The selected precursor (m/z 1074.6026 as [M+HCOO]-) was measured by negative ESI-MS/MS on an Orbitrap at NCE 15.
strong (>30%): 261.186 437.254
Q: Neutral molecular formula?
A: C56H87NO16
Q: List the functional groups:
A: ester; lactone; lactam; ketone; alcohol; methoxy; piperidine
Q: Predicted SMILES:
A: COC1CC2CCC(C)C(O)(O2)C(=O)C(=O)N2CCCCC2C(=O)OC(C(C)CC2CCC(OC(=O)C(C)(CO)CO)C(OC)C2)CC(=O)C(C)C=C(C)C(O)C(OC)C(=O)C(C)CC(C)C=CC=CC=C1C
Q: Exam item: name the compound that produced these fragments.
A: Temsirolimus
